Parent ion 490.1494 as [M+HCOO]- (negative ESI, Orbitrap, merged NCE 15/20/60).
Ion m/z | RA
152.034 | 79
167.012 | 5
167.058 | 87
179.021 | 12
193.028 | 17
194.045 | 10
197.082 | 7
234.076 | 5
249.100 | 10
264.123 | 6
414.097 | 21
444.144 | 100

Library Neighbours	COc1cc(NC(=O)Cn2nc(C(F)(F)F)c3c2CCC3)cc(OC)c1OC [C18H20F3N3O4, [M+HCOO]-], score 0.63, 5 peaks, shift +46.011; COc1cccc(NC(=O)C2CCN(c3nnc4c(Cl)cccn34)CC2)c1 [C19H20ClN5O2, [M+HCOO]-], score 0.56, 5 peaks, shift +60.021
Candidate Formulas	C21H24ClN5O4 (-1.1 ppm), C24H25F2NO3S (-2.5 ppm), C18H23F3N5O3P (+4.8 ppm); 100 CHNOPSFCl formulas within 5 ppm
Formula	C21H24ClN5O4
Smiles	n1nc(N2CCCC(C(=O)Nc3cc(OC)c(OC)c(OC)c3)C2)n2cc(Cl)ccc12
Name	1-{6-CHLORO-[1,2,4]TRIAZOLO[4,3-A]PYRIDIN-3-YL}-N-(3,4,5-TRIMETHOXYPHENYL)PIPERIDINE-3-CARBOXAMIDE
